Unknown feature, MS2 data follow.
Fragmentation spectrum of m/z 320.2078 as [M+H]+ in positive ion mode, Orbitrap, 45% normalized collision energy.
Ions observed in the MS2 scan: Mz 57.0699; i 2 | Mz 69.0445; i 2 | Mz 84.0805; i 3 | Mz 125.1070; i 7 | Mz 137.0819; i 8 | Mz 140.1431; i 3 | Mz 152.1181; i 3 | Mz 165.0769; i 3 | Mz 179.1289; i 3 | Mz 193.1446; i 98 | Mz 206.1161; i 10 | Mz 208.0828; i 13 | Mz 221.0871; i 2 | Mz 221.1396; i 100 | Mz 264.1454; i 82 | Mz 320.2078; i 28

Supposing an [M+H]+ ion, M works out to 320.2078 - 1.0073 = 319.2005 Da.
5 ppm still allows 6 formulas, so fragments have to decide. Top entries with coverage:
C16H33NOS2 +0.5 ppm, 64%
C16H25N5O2 -0.9 ppm, 100%
C11H26ClN9 +1.7 ppm, 67%
Result: C16H25N5O2 explains the most MS/MS signal at -0.9 ppm, RDBE 7.
Formulas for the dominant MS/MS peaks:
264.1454 C12H18N5O2+, loss of butene (C4H8)
221.1396 C11H17N4O+, loss of C5H9NO
208.0828 C8H10N5O2+, loss of C8H16
206.1161 C10H14N4O+, loss of C6H12NO
193.1446 C10H17N4+, loss of C6H9NO2
84.0805 C5H10N+, loss of C11H16N4O2
Cleavage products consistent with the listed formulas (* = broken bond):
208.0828 *N1CCn2c1nc1c2c(=O)n(*)c(=O)n1C
84.0805 *CN(*)CC(C)C
So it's CC(C)CN1CCn2c1nc1c2c(=O)n(CC(C)C)c(=O)n1C, which fits C16H25N5O2.
